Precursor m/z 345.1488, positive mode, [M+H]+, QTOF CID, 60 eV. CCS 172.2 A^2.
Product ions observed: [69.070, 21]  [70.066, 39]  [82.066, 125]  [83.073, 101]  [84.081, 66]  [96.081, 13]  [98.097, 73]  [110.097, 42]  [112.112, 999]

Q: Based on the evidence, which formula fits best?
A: C15H24N2O5S
Q: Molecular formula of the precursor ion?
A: C15H25N2O5S+
Q: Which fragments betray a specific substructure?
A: 84.081 = tetrahydropyridinium (piperidine type)
Q: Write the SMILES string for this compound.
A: c1(S(=O)(=O)N(C)CC2CCN(C)CC2)c(C)oc(C)c1C(=O)O
